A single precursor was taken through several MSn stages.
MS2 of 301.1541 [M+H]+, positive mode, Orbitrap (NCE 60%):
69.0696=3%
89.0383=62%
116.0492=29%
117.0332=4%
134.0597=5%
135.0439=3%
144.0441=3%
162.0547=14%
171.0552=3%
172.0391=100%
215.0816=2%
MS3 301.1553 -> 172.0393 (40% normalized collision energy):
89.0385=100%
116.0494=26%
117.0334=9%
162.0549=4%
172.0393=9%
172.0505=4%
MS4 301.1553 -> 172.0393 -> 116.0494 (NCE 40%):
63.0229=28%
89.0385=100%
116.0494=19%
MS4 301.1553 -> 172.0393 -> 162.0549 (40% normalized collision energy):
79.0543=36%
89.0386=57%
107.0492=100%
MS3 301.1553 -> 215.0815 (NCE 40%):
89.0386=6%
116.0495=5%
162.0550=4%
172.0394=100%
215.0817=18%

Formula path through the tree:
C17H21N2O3+ -(C7H15NO)-> C10H6NO2+ -(C2O2)-> C8H6N+
C17H21N2O3+ -(C5H10O)-> C12H11N2O2+
Give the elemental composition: C17H20N2O3. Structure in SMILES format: CCC1(C)COCCN1C(=O)c1ccc(-c2cnco2)cc1.
